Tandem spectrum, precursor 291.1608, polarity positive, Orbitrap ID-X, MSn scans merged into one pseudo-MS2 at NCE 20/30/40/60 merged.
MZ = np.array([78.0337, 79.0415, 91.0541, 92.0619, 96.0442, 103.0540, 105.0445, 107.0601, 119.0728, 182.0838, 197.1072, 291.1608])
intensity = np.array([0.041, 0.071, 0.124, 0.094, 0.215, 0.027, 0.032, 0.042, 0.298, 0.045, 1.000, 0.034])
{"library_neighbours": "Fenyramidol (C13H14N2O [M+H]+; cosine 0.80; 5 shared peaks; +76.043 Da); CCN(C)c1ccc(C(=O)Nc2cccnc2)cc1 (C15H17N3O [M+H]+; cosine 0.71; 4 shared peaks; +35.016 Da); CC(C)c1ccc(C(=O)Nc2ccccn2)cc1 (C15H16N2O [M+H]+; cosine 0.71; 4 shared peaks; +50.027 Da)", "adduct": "[M+H]+", "formula": "C18H18N4", "precursor_ion": "C18H19N4+", "diagnostic_ions": "91.0541 = benzyl/tropylium", "class": "Benzene and substituted derivatives / Benzylamines", "smiles": "c1ccc(NCc2ccc(CNc3ccccn3)cc2)nc1"}
